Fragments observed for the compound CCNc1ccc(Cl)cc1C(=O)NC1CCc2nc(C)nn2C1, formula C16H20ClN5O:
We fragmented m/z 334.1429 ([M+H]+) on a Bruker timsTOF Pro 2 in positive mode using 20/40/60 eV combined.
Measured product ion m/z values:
m/e	RA
97.0638	4
110.0720	4
117.0573	2
119.0725	3
128.0500	7
129.0573	4
136.0874	11
140.0267	6
147.0683	3
153.1138	9
154.0982	6
164.0267	100
182.0373	46
334.1432	51
CCS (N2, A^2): 183.0
